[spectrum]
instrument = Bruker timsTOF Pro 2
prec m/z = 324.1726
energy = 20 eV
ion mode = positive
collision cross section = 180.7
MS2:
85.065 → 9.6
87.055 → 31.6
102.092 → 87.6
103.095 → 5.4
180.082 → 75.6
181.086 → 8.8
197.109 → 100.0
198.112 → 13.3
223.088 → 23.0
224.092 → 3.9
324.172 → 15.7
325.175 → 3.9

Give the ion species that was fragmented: [M+H]+
Formula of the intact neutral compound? C16H22FN3O3
2D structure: O=C(Cc1ccc(F)cc1)NCCNC(=O)NCC1CCCO1
